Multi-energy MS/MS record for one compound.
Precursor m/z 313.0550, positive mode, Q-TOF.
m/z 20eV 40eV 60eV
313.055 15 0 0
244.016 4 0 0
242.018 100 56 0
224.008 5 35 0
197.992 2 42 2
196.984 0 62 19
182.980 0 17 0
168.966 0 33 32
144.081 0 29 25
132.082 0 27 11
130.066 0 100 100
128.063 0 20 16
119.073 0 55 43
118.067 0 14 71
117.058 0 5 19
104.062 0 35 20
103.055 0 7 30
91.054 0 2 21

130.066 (C9H8N+) becomes the base peak at high energy, while 242.018 (C10H13BrNO+) holds that role at low energy.
Q: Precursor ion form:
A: [M+H]+
Q: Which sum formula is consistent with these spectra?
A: C13H17BrN2O2
Q: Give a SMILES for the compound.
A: CCNC(=O)N1CCOC(c2cccc(Br)c2)C1
